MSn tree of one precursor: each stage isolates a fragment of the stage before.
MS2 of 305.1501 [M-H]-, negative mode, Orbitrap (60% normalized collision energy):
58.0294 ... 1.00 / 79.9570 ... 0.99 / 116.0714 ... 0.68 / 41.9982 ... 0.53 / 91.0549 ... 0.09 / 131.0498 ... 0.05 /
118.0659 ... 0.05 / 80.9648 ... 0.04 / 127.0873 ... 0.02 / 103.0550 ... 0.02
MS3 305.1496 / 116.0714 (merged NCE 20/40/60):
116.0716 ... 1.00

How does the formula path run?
C16H21N2O4-, minus C11H11NO2 gives C5H10NO2-
1. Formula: C16H22N2O4
2. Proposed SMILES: c1ccccc1CC(NC(C)=O)C(=O)NC(C(=O)O)C(C)C
3. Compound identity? acetyl-phenylalanylvaline
